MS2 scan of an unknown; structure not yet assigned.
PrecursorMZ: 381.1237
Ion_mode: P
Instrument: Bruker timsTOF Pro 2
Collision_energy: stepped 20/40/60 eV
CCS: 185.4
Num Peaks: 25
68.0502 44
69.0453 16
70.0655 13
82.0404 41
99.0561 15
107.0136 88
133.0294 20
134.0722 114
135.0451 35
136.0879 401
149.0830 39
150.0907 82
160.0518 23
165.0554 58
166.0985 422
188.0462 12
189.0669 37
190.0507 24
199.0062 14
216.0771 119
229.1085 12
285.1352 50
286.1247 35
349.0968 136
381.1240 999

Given [M+H]+, one obtains M = 381.1237 - 1.0073 = 380.1164 Da.
Only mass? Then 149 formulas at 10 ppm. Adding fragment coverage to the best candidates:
C16H18ClFN6O2 +0.1 ppm, 100%
C14H14F2N8O3 +1.9 ppm, 100%
C16H20N4O5S +2.6 ppm, 100%
Coverage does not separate C16H20N4O5S from C14H14F2N8O3; the formula is C16H20N4O5S (+2.6 ppm, RDBE 9).
So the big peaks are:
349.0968 C15H17N4O4S+, loss of methanol (CH4O)
166.0985 C8H12N3O+, loss of C8H9NO4S
149.0830 C7H9N4+, loss of C9H12O5S
136.0879 C7H10N3+, loss of C9H11NO5S
135.0451 C8H7O2+, loss of C8H14N4O3S
134.0722 C7H8N3+, loss of C9H13NO5S
107.0136 C6H3O2+, loss of C10H18N4O3S
82.0404 C3H4N3+, loss of C13H17NO5S
68.0502 C4H6N+, loss of C12H15N3O5S
Cleavage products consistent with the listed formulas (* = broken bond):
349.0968 *Cc1nc2n(n1)CCCC2NS(=O)(=O)c1cccc2c1OCCO2
166.0985 *C1CCCn2nc(COC)nc21
149.0830 *Cc1nc2n(n1)CCCC2N*
136.0879 *Cc1nc2n(n1)CCCC2*
Assigned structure COCc1nc2n(n1)CCCC2NS(=O)(=O)c1cccc2c1OCCO2; molecular formula C16H20N4O5S.
